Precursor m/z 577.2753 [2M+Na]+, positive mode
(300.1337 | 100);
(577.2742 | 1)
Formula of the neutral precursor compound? C14H19N3O3. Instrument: Bruker timsTOF Pro 2. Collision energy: 20/40/60 eV combined. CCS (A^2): 251.2.
